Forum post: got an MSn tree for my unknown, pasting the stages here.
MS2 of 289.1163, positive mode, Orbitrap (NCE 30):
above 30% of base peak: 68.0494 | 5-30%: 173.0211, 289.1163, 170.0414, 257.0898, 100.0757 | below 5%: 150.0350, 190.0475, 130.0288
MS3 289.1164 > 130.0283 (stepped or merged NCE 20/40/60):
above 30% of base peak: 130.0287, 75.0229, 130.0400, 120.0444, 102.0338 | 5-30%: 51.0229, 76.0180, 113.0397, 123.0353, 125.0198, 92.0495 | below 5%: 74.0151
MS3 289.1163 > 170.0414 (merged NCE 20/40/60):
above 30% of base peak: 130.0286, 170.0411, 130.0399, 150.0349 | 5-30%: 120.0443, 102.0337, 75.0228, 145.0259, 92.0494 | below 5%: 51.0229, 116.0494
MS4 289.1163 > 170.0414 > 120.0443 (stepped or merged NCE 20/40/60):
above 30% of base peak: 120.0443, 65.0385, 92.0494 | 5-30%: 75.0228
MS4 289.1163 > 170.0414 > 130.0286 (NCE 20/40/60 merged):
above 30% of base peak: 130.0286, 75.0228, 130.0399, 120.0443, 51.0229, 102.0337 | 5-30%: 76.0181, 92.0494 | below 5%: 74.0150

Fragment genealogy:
C13H16F3N2O2+ -(C5H12F3NO)-> C8H4NO+
C13H16F3N2O2+ -(C5H10FNO)-> C8H6F2NO+ -(CF2)-> C7H6NO+
C13H16F3N2O2+ -(C5H10FNO)-> C8H6F2NO+ -(F2H2)-> C8H4NO+
Q: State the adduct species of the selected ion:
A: [M+H]+
Q: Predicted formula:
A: C13H15F3N2O2
Q: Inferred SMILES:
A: COC1CNCC1NC(=O)c1ccccc1C(F)(F)F
